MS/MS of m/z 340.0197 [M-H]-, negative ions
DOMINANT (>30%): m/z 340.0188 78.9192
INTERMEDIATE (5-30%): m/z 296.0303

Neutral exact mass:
341.0263
What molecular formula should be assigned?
C14H16BrNO4
Main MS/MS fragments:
296.0303 C13H15BrNO2-; 78.9192 Br-
Groups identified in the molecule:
carboxylic acid; amide; methoxy; benzene ring; aryl bromide
Name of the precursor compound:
3-bromo-5-[(1-cyclopropyl-2-methoxyethyl)carbamoyl]benzoic acid
Structure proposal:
COCC(NC(=O)c1cc(Br)cc(C(=O)O)c1)C1CC1
Instrument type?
Bruker timsTOF Pro 2
Energy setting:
stepped 20/40/60 eV
Collision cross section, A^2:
179.7
